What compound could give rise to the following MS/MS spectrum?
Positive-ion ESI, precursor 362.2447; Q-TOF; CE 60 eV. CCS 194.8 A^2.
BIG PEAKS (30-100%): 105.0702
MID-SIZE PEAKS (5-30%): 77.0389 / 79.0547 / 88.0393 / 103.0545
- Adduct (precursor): [M+H]+
- Candidate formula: C20H31N3O3
- Proposed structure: CCC(C)N(CC(=O)O)CC(=O)N1CCN(Cc2ccccc2C)CC1
